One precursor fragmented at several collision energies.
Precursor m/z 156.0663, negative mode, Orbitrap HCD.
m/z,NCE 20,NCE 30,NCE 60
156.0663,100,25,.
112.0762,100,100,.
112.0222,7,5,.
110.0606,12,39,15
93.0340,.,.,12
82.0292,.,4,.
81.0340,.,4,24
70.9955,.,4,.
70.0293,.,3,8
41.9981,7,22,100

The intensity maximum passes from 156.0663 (C7H10NO3-) at low energy to 41.9981 (CNO-) at high energy.
1. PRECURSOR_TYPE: [M-H]-
2. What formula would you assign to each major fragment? 112.0762 C6H10NO-, 110.0606 C6H8NO-, 93.0340 C6H5O-, 81.0340 C5H5O-, 41.9981 CNO-
3. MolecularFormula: C7H11NO3
4. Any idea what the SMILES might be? C(C(=O)O)C1CCC(=O)NC1
